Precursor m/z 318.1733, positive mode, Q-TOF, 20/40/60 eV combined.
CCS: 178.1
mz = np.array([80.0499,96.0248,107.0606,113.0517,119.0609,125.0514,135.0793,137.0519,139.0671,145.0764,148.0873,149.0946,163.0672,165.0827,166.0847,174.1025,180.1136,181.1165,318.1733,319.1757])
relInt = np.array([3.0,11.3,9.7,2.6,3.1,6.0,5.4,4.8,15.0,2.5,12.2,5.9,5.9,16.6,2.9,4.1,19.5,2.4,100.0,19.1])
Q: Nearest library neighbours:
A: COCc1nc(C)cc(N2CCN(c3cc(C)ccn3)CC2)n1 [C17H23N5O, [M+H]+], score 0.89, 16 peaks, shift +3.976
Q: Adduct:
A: [M+H]+
Q: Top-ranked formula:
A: C16H20FN5O
Q: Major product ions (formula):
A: 180.1136 C9H14N3O+, 165.0827 C9H10FN2+, 148.0873 C8H10N3+, 139.0671 C7H8FN2+, 96.0248 C5H3FN+
Q: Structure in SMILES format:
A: COCc1nc(C)cc(N2CCN(c3ncccc3F)CC2)n1
Q: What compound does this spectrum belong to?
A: 4-[4-(3-fluoropyridin-2-yl)piperazin-1-yl]-2-(methoxymethyl)-6-methylpyrimidine
